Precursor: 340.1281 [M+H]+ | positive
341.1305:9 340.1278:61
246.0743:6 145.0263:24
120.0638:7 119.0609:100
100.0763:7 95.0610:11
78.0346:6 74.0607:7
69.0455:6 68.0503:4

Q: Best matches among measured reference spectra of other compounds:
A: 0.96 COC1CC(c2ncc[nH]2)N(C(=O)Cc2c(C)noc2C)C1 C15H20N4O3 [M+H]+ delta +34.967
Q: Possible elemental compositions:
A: C16H16F3N3O2 (+4.0 ppm), C14H27ClNO2PS (+5.8 ppm), C13H20ClF6N (+5.8 ppm); 61 CHNOPSFCl formulas within 10 ppm
Q: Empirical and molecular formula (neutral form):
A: C16H16F3N3O2
Q: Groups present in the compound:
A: amide, methoxy, benzene ring, pyrrolidine, imidazole, aryl fluoride
Q: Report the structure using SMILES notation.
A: Fc1cc(CC(=O)N2CC(OC)CC2c2ncc[nH]2)c(F)cc1F
Q: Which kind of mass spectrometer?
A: Bruker timsTOF Pro 2
Q: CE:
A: stepped 20/40/60 eV
Q: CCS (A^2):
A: 174.6
